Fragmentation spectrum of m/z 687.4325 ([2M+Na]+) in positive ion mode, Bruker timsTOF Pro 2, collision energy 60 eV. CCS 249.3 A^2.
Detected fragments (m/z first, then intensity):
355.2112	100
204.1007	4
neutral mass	332.2212
precursor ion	C36H56N8NaO4+
fragments	355.2112 C18H28N4NaO2+, 204.1007 C10H15NNaO2+
formula	C18H28N4O2
rdbe	7
groups	amide; piperidine; imidazole
smiles	CCCC(=O)N1CCCCC1C(=O)N1CCC(c2c[nH]cn2)CC1
